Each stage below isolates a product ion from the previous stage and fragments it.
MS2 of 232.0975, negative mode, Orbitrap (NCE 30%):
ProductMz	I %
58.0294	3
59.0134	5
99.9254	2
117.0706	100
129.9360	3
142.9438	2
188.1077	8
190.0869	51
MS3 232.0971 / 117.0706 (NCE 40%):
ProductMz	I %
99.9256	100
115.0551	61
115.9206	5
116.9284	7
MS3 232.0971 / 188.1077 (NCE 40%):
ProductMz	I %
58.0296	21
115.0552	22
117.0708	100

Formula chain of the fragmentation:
C13H14NO3-, minus C4H5NO3 gives C9H9-
C13H14NO3-, minus CO2 gives C12H14NO-
ADDUCT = [M-H]-
FORMULA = C13H15NO3
SMILES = C(=O)(O)CC1c2ccccc2CCN1C(C)=O
